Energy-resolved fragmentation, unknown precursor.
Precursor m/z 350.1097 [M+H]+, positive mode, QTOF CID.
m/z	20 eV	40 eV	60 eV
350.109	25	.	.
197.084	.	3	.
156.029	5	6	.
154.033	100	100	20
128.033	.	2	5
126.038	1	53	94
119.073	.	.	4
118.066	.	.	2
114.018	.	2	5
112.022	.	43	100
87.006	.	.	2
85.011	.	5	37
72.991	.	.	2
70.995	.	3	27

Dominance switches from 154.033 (C7H8NOS+) to 112.022 (C5H6NS+) across the collision energy range.
Top-ranked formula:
C17H20ClN3OS
Report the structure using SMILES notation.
Cc1nc(CCC(=O)N2CCN(c3ccc(Cl)cc3)CC2)cs1
